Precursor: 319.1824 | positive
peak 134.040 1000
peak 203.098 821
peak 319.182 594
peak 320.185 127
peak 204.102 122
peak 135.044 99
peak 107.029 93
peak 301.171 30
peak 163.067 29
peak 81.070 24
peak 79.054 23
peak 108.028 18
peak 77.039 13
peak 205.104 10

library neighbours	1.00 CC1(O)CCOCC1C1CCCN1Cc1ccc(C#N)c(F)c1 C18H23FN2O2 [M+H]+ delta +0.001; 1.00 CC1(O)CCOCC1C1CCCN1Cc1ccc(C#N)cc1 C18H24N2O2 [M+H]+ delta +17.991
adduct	[M+H]+
candidate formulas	C10H25ClF2N6O (+1.5 ppm), C18H23FN2O2 (+2.4 ppm), C11H20F2N8O (+7.3 ppm); 25 CHNOPSFCl formulas within 10 ppm
formula	C18H23FN2O2
fragments	203.098 C12H12FN2+; 134.040 C8H5FN+; 107.029 C7H4F+
smiles	CC1(O)CCOCC1C1CCCN1Cc1cc(C#N)ccc1F
name	4-fluoro-3-{[2-(4-hydroxy-4-methyloxan-3-yl)pyrrolidin-1-yl]methyl}benzonitrile
instrument	Bruker timsTOF Pro 2
collision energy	20/40/60 eV combined
ccs	173.9
